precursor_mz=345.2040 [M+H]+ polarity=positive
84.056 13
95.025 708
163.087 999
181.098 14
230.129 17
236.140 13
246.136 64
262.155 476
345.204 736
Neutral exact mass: 344.1961. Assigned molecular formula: C17H24N6O2. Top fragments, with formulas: 262.155 C14H20N3O2+; 163.087 C9H11N2O+; 95.025 C4H3N2O+. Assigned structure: COC1CC(c2nncn2C)N(C(=O)c2ccn(C3CCCC3)n2)C1. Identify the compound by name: 3-[(2S,4R)-1-(1-cyclopentyl-1H-pyrazole-3-carbonyl)-4-methoxypyrrolidin-2-yl]-4-methyl-4H-1,2,4-triazole. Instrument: Bruker timsTOF Pro 2. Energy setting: stepped 20/40/60 eV. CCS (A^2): 187.3.
